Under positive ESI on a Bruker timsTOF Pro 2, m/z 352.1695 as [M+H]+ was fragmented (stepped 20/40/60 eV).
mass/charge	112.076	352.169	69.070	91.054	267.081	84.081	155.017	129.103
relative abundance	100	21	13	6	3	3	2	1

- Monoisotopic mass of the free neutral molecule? 351.1617
- Can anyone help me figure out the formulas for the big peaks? 267.081 C12H15N2O3S+, 112.076 C6H10NO+, 91.054 C7H7+, 69.070 C5H9+
- Fingerprint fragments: 84.081 = tetrahydropyridinium (piperidine type)
- Identify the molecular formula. C17H25N3O3S
- List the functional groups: sulfonamide; urea; benzene ring; piperidine; piperazine
- SMILES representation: Cc1ccc(S(=O)(=O)N2CCN(C(=O)N3CCCCC3)CC2)cc1
